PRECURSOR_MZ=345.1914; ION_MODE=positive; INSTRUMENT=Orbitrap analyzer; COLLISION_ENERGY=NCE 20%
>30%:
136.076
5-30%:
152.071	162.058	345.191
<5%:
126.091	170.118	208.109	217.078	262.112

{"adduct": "[M+H]+", "candidate_formulas": "C14H28F3N2O2P (+0.2 ppm), C13H24F4N4O2 (+1.7 ppm), C18H24N4O3 (-2.1 ppm), C9H26FN8O3P (-2.4 ppm), C13H27F3N4OS (-4.8 ppm); 24 CHNOPSFCl formulas within 5 ppm", "formula": "C18H24N4O3", "fragments": "208.109 C10H14N3O2+; 152.071 C8H10NO2+; 136.076 C8H10NO+", "groups": "amide, methoxy, pyrrolidine", "smiles": "O=C(c1cccn1CCC)N1CCC2CCC21c1nnc(COC)o1"}
